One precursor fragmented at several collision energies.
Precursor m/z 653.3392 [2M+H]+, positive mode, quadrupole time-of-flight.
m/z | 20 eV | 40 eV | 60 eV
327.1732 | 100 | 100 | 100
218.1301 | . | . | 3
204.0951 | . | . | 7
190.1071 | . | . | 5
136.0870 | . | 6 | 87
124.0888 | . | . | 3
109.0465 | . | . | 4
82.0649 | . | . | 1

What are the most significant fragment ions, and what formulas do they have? 327.1732 C17H20FN6+, 136.0870 C7H10N3+
Chemical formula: C17H19FN6
Propose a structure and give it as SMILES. Fc1cccc(CNc2cnn(Cc3nnc4n3CCCC4)c2)c1
